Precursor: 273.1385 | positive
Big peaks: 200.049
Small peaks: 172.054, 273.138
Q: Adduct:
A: [M+H]+
Q: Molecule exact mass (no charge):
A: 272.1307
Q: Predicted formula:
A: C11H20N4O2S
Q: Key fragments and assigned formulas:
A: 200.049 C7H10N3O2S+
Q: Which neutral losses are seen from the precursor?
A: C4H11N (diethylamine) to 200.049
Q: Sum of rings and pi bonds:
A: 4
Q: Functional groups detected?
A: amide, methoxy, thioether
Q: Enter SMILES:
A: CCN(CC)C(=O)CSc1nncn1CCOC
Q: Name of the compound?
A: N,N-diethyl-2-{[4-(2-methoxyethyl)-4H-1,2,4-triazol-3-yl]sulfanyl}acetamide
Q: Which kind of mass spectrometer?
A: Bruker timsTOF Pro 2
Q: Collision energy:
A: 20 eV
Q: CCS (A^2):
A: 162.1
